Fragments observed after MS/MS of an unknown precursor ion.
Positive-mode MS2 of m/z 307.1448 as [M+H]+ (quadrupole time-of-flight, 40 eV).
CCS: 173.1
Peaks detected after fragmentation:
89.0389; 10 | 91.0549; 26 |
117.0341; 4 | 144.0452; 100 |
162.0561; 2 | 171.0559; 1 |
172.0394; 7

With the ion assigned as [M+H]+, the free molecule has mass 307.1448 - 1.0073 = 306.1375.
Formula: C19H18N2O2, +2.3 ppm, RDBE 12 (one of 32 candidates at 10 ppm).
Taking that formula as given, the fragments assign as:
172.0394 C10H6NO2+, loss of C9H13N
144.0452 C9H6NO+, loss of C10H13NO
91.0549 C7H7+, loss of C12H12N2O2; benzyl/tropylium
89.0389 C7H5+, loss of C12H14N2O2
What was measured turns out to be CC(CNC(=O)c1cc2ccccc2c(=O)[nH]1)c1ccccc1, i.e. C19H18N2O2.
